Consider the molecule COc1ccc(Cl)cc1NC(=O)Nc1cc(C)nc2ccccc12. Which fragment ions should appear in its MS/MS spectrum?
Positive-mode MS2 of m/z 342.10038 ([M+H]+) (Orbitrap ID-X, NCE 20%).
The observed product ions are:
dominant, above 30% of base peak at m/z 159.09161 [C10H11N2+], 185.07093 [C11H9N2O+], 342.09997 [C18H17ClN3O2+].
minor, below 5% at m/z 158.03664 [C7H9ClNO+], 160.07551.
